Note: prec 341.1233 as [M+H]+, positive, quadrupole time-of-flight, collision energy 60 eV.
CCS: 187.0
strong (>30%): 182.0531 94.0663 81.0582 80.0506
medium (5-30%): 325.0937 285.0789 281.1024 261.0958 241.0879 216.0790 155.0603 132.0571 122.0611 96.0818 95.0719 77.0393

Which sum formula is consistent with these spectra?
C15H15F3N4O2
Identified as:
2-{2-[1-methyl-3-(trifluoromethyl)-1H-pyrazol-5-yl]ethenyl}-4-(propan-2-yl)pyrimidine-5-carboxylic acid
Inferred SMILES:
FC(F)(F)c1cc(C=Cc2ncc(C(=O)O)c(C(C)C)n2)n(C)n1
